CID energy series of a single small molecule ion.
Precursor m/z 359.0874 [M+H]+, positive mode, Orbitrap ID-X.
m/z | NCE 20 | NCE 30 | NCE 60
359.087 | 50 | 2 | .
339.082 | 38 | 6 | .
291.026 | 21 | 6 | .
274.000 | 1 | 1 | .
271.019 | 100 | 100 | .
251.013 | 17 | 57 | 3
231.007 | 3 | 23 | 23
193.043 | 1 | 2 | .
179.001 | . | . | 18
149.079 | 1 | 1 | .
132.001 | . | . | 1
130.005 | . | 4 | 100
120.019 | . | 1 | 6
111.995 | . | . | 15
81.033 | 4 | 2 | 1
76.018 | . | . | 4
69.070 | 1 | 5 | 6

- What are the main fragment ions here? 339.082 C15H14ClF2N4O+, 291.026 C10H7ClF3N4O+, 271.019 C10H6ClF2N4O+, 251.013 C10H5ClFN4O+, 231.007 C10H4ClN4O+, 111.995 C5H3ClN+
- Which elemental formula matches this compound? C15H14ClF3N4O
- Connectivity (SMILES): O=C(NC1CCCC1)c1cnn(-c2ncccc2Cl)c1C(F)(F)F
